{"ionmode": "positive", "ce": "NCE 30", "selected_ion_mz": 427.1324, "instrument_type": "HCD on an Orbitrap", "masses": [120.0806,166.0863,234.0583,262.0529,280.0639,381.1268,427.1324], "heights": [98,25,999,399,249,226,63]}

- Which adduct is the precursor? [M+H]+
- Possible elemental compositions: C22H22N2O5S (+0.4 ppm), C17H29Cl2N2O4P (+2.2 ppm), C15H25ClF2N6S2 (+2.9 ppm), C13H21F3N8OS2 (+4.6 ppm); 124 CHNOPSFCl formulas within 5 ppm
- Provide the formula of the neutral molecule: C22H22N2O5S
- Give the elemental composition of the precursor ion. C22H23N2O5S+
- Peak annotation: 381.1268 C21H21N2O3S+; 262.0529 C13H12NO3S+; 234.0583 C12H12NO2S+; 120.0806 C8H10N+
- Structural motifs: carboxylic acid, amide, methoxy, benzene ring, thiazole
- SMILES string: COc1cc(-c2nc(CC(=O)NC(Cc3ccccc3)C(=O)O)cs2)ccc1OC
